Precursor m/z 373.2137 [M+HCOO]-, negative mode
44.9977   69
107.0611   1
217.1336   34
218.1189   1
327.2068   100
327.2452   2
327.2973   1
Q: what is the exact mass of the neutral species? 328.2151. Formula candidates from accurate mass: C20H28N2O2 (+1.3 ppm), C15H31F3N2S (-1.5 ppm), C10H26F2N8O2 (+2.5 ppm), C18H33O3P (-3.8 ppm), C19H33ClO2 (-4.3 ppm); 12 CHNOPSFCl formulas within 5 ppm. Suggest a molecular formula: C20H28N2O2. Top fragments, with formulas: 327.2068 C20H27N2O2-, 217.1336 C13H17N2O-. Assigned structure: C1CCCC(C(=O)Nc2ccc(C(=O)N3CCCCCC3)cc2)C1. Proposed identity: N-[4-(1-azepanylcarbonyl)phenyl]cyclohexanecarboxamide. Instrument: Orbitrap ID-X. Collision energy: NCE 60.
